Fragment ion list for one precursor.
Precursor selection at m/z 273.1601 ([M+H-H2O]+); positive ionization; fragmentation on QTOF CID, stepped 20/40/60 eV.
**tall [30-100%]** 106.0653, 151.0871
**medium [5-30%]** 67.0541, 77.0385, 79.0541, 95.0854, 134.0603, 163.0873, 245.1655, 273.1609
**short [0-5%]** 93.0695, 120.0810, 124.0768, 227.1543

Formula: C16H22N2O3
Smiles: CCc1ccnc(C(=O)NCC2(C(=O)O)CCCCC2)c1
